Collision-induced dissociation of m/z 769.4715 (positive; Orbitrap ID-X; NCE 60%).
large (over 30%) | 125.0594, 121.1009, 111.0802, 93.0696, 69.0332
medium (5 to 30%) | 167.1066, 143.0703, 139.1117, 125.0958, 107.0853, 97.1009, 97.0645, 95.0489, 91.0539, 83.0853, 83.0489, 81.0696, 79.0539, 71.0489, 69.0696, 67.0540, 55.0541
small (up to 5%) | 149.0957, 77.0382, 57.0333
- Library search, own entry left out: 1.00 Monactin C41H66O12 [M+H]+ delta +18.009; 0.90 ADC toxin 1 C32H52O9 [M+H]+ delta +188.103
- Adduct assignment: [M+H]+
- Candidate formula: C41H68O13
- Chemotaxonomic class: Carboxylic acids and derivatives / Tetracarboxylic acids and derivatives
- Write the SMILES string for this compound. CCC(O)CC1CCC(C(C)C(=O)OC(C)CC2CCC(C(C)C(=O)OC(C)CC3CCC(C(C)C(=O)OC(C)CC4CCC(C(C)C(=O)O)O4)O3)O2)O1
